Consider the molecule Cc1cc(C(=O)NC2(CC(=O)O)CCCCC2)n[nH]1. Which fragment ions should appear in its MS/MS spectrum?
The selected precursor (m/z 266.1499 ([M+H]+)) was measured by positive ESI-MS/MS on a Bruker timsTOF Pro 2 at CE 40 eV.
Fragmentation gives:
strong (>30%): 109.0403 [C5H5N2O+]
medium (5-30%): 81.0705 [C6H9+] 95.0862 [C7H11+]
weak (<5%): 79.0552 [C6H7+] 123.0810 [C8H11O+] 126.0665 [C5H8N3O+]
CCS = 160.1
